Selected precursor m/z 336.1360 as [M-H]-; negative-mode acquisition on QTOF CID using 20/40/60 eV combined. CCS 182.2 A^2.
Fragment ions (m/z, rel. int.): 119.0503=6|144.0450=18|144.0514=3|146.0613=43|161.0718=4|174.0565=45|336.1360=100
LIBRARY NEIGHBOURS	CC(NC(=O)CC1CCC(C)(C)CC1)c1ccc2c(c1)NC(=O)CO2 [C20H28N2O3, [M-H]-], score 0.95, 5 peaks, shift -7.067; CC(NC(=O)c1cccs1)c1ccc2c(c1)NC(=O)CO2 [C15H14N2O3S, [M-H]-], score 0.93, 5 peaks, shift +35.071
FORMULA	C19H19N3O3
FRAGMENTS	174.0565 C10H8NO2-; 161.0718 C9H9N2O-; 146.0613 C9H8NO-; 144.0450 C9H6NO-; 119.0503 C8H7O-
SMILES	CC(NC(=O)C1CC1c1cccnc1)c1ccc2c(c1)NC(=O)CO2
NAME	N-[1-(3-oxo-3,4-dihydro-2H-1,4-benzoxazin-6-yl)ethyl]-2-(pyridin-3-yl)cyclopropane-1-carboxamide
